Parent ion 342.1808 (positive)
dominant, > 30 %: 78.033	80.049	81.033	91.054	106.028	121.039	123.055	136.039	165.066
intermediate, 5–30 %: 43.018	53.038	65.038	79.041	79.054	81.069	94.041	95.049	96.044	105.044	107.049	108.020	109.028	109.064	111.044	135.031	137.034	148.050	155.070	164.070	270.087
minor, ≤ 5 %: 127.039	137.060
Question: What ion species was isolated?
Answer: [M+H]+
Question: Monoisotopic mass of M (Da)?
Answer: 341.1739
Question: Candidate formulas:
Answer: C11H27N5O5S (+0.7 ppm), C19H23N3O3 (-1.2 ppm), C12H23N9OS (-3.2 ppm), C14H26F3N3OS (-3.9 ppm); 20 CHNOPSFCl formulas within 5 ppm
Question: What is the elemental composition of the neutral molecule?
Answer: C19H23N3O3
Question: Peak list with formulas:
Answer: 123.055 C6H7N2O+; 121.039 C6H5N2O+; 106.028 C6H4NO+; 105.044 C6H5N2+; 91.054 C7H7+; 80.049 C5H6N+; 79.041 C5H5N+; 78.033 C5H4N+
Question: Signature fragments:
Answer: 91.054 = benzyl/tropylium
Question: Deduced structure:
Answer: CCCCOc1ccc(C=NNC(=O)c2cccnc2)cc1OCC
Question: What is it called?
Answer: N'-(4-butoxy-3-ethoxybenzylidene)nicotinohydrazide
Question: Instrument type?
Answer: Orbitrap ID-X
Question: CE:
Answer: NCE 60%
